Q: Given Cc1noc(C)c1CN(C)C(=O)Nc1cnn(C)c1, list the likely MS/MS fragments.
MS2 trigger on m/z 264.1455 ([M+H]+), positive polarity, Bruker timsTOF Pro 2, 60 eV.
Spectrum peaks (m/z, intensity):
major (30-100%): [81.045 [C4H5N2+]; 82.053 [C4H6N2+]; 124.051 [C5H6N3O+]]
moderate (5-30%): [79.029 [C4H3N2+]; 96.056 [C4H6N3+]; 97.040; 107.025 [C5H3N2O+]; 109.027]
